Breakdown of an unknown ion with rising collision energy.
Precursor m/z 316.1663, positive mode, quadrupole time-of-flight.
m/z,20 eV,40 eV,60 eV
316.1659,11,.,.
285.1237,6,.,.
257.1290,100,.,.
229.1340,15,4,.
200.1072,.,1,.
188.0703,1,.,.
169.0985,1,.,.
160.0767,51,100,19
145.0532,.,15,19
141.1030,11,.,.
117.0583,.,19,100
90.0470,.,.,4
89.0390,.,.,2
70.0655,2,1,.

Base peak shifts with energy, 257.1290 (C15H17N2O2+) first, then 117.0583 (C8H7N+) at the top of the ramp.
ADDUCT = [M+H]+
FORMULA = C17H21N3O3
SMILES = CNC(=O)C1CCCN1C(=O)Cn1ccc2cc(OC)ccc21
